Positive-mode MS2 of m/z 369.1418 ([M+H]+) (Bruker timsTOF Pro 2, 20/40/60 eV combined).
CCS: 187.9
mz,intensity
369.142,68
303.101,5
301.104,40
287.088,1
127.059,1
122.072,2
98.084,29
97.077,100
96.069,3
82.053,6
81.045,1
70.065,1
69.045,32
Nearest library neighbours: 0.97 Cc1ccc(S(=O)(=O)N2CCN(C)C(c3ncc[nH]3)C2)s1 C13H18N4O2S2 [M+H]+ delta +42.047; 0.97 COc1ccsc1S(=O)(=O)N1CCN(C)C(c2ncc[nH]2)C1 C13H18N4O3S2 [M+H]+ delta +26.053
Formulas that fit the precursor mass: C16H24N4O2S2 (+1.2 ppm), C21H18F2N2O2 (+2.4 ppm), C10H18F2N8O5 (-6.2 ppm), C11H22ClFN8OS (+9.6 ppm); 103 CHNOPSFCl formulas within 10 ppm
Formula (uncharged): C16H24N4O2S2
Peak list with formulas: 301.104 C13H21N2O2S2+; 97.077 C5H9N2+; 69.045 C3H5N2+
Report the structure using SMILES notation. CN1CCN(S(=O)(=O)c2ccc(C(C)(C)C)s2)CC1c1ncc[nH]1
